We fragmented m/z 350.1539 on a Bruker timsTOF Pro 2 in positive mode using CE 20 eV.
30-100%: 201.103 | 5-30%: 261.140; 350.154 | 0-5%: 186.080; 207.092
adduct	[M+H]+
formula	C17H23N3O3S
groups	methoxy; sulfonamide; benzene ring; imidazole
smiles	C=CCCCS(=O)(=O)NC(c1cccc(OC)c1)c1nccn1C
